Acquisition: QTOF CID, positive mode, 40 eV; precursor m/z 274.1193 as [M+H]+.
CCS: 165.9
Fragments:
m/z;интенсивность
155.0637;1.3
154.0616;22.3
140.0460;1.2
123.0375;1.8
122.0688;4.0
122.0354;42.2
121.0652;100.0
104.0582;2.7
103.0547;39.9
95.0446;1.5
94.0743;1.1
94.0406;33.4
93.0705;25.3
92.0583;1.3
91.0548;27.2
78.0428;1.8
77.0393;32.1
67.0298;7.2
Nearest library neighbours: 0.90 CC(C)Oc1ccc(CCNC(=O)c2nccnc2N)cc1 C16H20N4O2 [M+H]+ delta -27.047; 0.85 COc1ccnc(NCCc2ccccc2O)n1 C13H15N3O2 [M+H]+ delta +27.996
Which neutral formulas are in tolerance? C14H15N3O3 (+2.5 ppm), C10H19F3NO2P (+5.4 ppm), C9H16ClN7O (+5.6 ppm), C14H18ClF2N (+8.9 ppm); 25 CHNOPSFCl formulas within 10 ppm
Give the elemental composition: C14H15N3O3
Structural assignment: N(c1ccc(C(=O)OC)nn1)C(C)c1cccc(O)c1
